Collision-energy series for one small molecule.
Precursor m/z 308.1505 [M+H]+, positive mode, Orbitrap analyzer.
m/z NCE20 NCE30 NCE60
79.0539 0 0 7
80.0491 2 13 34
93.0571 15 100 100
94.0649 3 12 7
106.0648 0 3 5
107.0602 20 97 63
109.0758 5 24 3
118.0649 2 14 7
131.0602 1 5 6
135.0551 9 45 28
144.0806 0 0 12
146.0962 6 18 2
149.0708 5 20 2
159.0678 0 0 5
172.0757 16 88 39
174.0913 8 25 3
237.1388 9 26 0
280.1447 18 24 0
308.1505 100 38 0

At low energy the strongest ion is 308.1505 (C17H18N5O+), but at high energy 93.0571 (C6H7N+) outgrows it.
- Assigned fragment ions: 135.0551 C7H7N2O+, 109.0758 C6H9N2+, 107.0602 C6H7N2+, 94.0649 C6H8N+, 93.0571 C6H7N+, 80.0491 C5H6N+
- What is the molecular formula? C17H17N5O
- Identify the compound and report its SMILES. c1cc(CC)ccc1-n1cc(C(=O)NCc2ccncc2)nn1
